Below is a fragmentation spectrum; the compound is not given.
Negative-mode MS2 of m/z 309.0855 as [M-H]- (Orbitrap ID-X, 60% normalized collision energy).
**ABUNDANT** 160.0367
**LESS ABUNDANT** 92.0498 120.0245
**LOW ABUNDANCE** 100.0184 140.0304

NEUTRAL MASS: 310.0929
FORMULA: C15H13F3N2O2
GROUPS: carbamate, benzene ring, pyridine, trifluoromethyl
SMILES: O=C(Nc1cccc(C(F)(F)F)c1)OCCc1ccccn1
